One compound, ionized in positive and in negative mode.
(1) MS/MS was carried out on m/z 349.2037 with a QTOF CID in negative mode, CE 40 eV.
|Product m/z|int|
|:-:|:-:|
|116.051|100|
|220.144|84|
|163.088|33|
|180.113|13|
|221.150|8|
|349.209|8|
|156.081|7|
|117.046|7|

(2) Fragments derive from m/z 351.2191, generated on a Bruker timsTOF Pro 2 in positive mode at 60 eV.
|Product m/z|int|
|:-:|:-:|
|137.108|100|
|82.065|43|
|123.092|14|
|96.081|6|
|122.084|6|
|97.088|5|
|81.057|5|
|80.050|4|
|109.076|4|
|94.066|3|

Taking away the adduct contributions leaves 350.2110 from 349.2037 as [M-H]-, 350.2118 from 351.2191 as [M+H]+.
{"formula": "C21H26N4O", "fragments": "from the [M-H]- precursor, 220.144 C12H18N3O-, 180.113 C9H14N3O-, 163.088 C9H11N2O-, 156.081 C11H10N-, 116.051 C8H6N-", "smiles": "Cc1nn(C)c(C)c1C(C)C(=O)N1CCCC1C(C#N)c1ccccc1"}
